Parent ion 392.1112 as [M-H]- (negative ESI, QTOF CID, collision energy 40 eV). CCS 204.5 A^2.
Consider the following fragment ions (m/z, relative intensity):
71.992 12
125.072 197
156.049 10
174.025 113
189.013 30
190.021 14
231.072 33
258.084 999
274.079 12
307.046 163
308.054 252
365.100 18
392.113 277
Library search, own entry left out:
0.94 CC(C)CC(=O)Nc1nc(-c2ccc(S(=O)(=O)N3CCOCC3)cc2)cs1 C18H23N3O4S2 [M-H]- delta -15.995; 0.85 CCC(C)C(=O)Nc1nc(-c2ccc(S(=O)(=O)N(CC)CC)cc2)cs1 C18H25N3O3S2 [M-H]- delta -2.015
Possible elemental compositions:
C18H23N3O3S2 (+1.0 ppm), C12H29Cl2N5OS2 (-1.5 ppm), C18H18ClF2N5O (+4.3 ppm), C13H21ClFN7O2S (+8.8 ppm), C14H27Cl2F2N3OS (-9.0 ppm); 140 CHNOPSFCl formulas within 10 ppm
Molecular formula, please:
C18H23N3O3S2
Which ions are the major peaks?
308.054 C13H14N3O2S2-, 258.084 C14H14N2OS-
Write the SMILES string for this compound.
CCCCC(=O)Nc1nc(-c2ccc(S(=O)(=O)N3CCCC3)cc2)cs1
